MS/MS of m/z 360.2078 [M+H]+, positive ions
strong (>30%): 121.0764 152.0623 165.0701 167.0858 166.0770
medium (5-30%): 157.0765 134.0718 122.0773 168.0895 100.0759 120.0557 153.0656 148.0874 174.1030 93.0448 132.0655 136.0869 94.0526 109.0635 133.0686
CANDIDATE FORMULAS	C10H24F3N9O2 (0.0 ppm), C12H30FN5O4S (+0.8 ppm), C23H25N3O (+2.1 ppm), C14H31ClFN3O4 (+5.0 ppm), C19H31ClFNO2 (-6.2 ppm); 37 CHNOPSFCl formulas within 10 ppm
FORMULA	C23H25N3O
PRECURSOR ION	C23H26N3O+
SMILES	OC1CCN(c2ncccc2NCc2cccc(-c3ccccc3)c2)CC1
INSTRUMENT	Bruker timsTOF Pro 2
COLLISION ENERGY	60 eV
CCS	195.1
